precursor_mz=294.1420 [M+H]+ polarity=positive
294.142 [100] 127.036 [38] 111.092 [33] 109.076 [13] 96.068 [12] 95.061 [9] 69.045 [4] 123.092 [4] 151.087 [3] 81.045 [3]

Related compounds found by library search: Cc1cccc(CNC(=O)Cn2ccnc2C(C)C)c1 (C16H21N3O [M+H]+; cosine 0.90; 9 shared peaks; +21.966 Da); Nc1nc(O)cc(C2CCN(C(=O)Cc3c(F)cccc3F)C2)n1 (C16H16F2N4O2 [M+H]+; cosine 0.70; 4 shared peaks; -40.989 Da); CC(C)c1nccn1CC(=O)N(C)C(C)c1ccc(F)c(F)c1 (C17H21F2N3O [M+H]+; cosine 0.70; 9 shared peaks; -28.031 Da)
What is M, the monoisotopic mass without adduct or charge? 293.1340
Which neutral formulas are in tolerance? C15H17F2N3O (+2.6 ppm), C14H22ClF2NO (-3.7 ppm), C9H20ClN7O2 (-6.7 ppm), C10H17F6N3 (+7.0 ppm); 21 CHNOPSFCl formulas within 10 ppm
Molecular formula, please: C15H17F2N3O
Assign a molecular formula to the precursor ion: C15H18F2N3O+
Candidate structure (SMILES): CC(C)c1nccn1CC(=O)NCc1cc(F)cc(F)c1
Which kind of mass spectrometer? Bruker timsTOF Pro 2
CE: 20/40/60 eV combined
CCS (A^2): 169.9
